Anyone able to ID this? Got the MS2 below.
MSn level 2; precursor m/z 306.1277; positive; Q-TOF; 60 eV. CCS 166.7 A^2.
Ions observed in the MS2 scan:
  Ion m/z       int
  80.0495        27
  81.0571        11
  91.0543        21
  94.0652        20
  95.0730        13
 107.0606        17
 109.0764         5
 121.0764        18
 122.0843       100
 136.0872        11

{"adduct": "[M+H]+", "neutral_mass": "305.1198", "precursor_ion": "C15H20N3O2S+", "fragments": "136.0872 C7H10N3+; 122.0843 C7H10N2+; 121.0764 C7H9N2+; 109.0764 C6H9N2+; 107.0606 C6H7N2+; 94.0652 C6H8N+; 91.0543 C7H7+", "diagnostic_ions": "91.0543 = benzyl/tropylium", "formula": "C15H19N3O2S", "rdbe": "8", "groups": "aniline nitrogen, sulfonamide, benzene ring, pyridine", "smiles": "Cc1ccc(NS(=O)(=O)Cc2ccccc2)c(N(C)C)n1", "name": "N-[2-(dimethylamino)-6-methylpyridin-3-yl]-1-phenylmethanesulfonamide"}
